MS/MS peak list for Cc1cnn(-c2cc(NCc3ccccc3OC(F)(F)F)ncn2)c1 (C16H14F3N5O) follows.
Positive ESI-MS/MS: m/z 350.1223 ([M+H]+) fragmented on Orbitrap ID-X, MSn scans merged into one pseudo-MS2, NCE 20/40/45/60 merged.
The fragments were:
mz 57.0134 intensity 23 | mz 59.0291 intensity 6 | mz 63.0228 intensity 9 |
mz 68.9945 intensity 3 | mz 83.0290 intensity 45 | mz 89.0384 intensity 4 |
mz 109.0446 intensity 100 | mz 175.0365 intensity 28 | mz 188.0930 intensity 3 |
mz 350.1218 intensity 51
